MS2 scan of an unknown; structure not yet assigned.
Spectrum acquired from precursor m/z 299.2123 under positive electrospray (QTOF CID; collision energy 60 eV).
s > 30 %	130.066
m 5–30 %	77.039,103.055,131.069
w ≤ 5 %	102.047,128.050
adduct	[M+H]+
formula	C19H26N2O
name	N-(cyclohexylmethyl)-3-(1H-indol-5-yl)-N-methylpropanamide
smiles	C(C1CCCCC1)N(C)C(=O)CCc1ccc2[nH]ccc2c1
